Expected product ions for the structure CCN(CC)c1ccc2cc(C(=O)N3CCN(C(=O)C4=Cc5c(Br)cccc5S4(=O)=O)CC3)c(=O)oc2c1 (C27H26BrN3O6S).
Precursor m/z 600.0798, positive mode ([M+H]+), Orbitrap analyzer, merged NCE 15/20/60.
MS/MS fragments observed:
Intense: [244.0969 [C14H14NO3+],262.1075]
Moderate: [160.1121 [C11H14N+],173.0834 [C11H11NO+],188.1071 [C12H14NO+]]
